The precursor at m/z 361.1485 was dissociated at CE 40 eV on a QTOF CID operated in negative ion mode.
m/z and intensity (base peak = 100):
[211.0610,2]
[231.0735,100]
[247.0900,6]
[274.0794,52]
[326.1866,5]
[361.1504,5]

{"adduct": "[M-H]-", "formula": "C18H20F2N4O2", "precursor_ion": "C18H19F2N4O2-", "fragments": "274.0794 C14H10F2N3O-; 231.0735 C13H9F2N2-", "neutral_losses": "C4H9NO (morpholine) to 274.0794", "smiles": "O=C(NC1CCc2nc(-c3ccc(F)cc3F)cn2C1)N1CCOCC1"}
